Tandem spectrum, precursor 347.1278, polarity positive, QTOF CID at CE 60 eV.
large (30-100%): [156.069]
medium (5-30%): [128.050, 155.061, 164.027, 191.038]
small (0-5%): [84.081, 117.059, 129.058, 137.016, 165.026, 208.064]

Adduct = [M+H]+
Neutral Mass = 346.1197
Precursor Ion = C17H20ClN4O2+
Fragments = 191.038 C10H8ClN2+, 164.027 C9H7ClN+, 156.069 C10H8N2+, 155.061 C10H7N2+, 128.050 C9H6N+, 84.081 C5H10N+
Formula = C17H19ClN4O2
Rdbe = 10
Groups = amide; lactam; benzene ring; imidazole; aryl chloride
Smiles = O=C1CCCCC(C(=O)NCc2c(Cl)cccc2-n2ccnc2)N1
Name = N-{[2-chloro-6-(1H-imidazol-1-yl)phenyl]methyl}-7-oxoazepane-2-carboxamide
